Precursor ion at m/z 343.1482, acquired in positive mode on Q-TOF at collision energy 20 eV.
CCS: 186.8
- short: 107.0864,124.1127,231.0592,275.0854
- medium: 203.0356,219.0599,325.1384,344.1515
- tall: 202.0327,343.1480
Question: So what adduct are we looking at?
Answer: [M+H]+
Question: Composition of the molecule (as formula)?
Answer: C19H22N2O2S
Question: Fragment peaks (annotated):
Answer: 325.1384 C19H21N2OS+, 219.0599 C11H11N2OS+, 202.0327 C11H8NOS+
Question: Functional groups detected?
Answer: amide, alcohol, benzene ring, piperidine, thiazole
Question: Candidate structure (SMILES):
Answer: Cc1nc(-c2ccc(C(=O)N3CCC(O)CC34CCC4)cc2)cs1
